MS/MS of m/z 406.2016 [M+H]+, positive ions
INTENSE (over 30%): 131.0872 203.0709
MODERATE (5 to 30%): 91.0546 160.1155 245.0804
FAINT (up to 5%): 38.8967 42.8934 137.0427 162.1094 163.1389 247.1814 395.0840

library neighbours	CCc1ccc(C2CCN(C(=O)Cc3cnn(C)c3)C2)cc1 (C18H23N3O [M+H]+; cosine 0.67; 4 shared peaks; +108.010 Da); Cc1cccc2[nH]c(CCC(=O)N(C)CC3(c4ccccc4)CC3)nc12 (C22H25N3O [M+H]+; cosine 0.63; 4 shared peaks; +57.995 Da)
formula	C25H27NO4
smiles	COc1ccc2c(C)c(CCC(=O)N(C)C3CCCc4ccccc43)c(=O)oc2c1
instrument	Bruker timsTOF Pro 2
collision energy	40 eV
ccs	284.4
